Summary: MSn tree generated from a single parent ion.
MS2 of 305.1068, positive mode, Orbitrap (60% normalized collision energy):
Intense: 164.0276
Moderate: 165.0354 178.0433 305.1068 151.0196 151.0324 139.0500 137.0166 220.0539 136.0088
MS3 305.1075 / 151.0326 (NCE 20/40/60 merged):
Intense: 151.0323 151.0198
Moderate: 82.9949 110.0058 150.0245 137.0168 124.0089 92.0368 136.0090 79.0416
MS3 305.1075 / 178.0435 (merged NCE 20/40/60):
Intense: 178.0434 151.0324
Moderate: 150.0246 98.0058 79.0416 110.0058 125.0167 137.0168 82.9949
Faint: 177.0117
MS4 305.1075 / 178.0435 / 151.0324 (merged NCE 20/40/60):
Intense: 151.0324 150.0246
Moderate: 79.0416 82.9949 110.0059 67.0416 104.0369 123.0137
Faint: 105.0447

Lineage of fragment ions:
C14H17N4O2S+, minus C6H9NO2 gives C8H8N3S+, minus CHN gives C7H7N2S+
Question: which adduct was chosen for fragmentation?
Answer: [M+H]+
Question: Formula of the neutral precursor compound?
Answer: C14H16N4O2S
Question: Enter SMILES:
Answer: O=C(NC1CC1)C1CN(c2nc3cnccc3s2)CCO1
Question: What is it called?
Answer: N-cyclopropyl-4-{[1,3]thiazolo[4,5-c]pyridin-2-yl}morpholine-2-carboxamide
